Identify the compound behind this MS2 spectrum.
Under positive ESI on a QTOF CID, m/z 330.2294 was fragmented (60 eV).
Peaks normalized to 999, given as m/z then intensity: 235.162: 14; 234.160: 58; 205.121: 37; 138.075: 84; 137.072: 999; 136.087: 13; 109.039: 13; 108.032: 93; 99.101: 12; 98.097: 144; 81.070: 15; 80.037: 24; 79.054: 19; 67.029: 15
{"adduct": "[M+H]+", "precursor_ion": "C18H28N5O+", "formula": "C18H27N5O", "smiles": "CCCc1cc(C(=O)N2CCCCC2Cn2nc(C)cc2C)[nH]n1"}
